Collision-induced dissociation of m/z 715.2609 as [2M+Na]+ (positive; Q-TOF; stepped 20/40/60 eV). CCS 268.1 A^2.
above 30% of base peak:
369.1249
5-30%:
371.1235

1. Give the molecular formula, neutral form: C18H22N2O3S
2. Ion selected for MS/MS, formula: C36H44N4NaO6S2+
